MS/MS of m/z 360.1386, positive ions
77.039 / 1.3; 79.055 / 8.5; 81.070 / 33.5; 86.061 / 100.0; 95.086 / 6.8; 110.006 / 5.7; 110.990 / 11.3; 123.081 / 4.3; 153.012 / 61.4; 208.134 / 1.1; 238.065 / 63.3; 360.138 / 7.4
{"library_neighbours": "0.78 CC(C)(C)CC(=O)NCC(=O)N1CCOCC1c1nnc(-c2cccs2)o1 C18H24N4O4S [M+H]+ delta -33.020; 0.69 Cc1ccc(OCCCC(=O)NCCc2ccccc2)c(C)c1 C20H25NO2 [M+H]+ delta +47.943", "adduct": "[M+H]+", "candidate_formulas": "C11H27ClN5O2PS (+0.5 ppm), C18H21N3O3S (+2.7 ppm), C16H18FN7S (-4.2 ppm), C15H25ClF3NOS (+4.4 ppm), C11H22FN3O9 (-7.5 ppm); 79 CHNOPSFCl formulas within 10 ppm", "formula": "C18H21N3O3S", "groups": "amide, morpholine, thiophene", "smiles": "O=C(CC1C=CCCC1)N1CCOCC1c1nnc(-c2cccs2)o1", "instrument": "Bruker timsTOF Pro 2", "collision_energy": "20/40/60 eV combined", "ccs": "270.9"}
